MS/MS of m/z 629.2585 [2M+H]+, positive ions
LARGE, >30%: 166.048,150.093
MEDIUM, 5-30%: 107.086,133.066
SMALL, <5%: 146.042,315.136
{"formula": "C15H17F3N2O2", "precursor_ion": "C30H35F6N4O4+", "fragments": "166.048 C6H7F3NO+", "groups": "amide; lactam; benzene ring; trifluoromethyl", "smiles": "Cc1cccc(C(=O)NC2CC(=O)N(CC(F)(F)F)C2)c1C", "instrument": "Bruker timsTOF Pro 2", "collision_energy": "60 eV", "ccs": "233.7"}
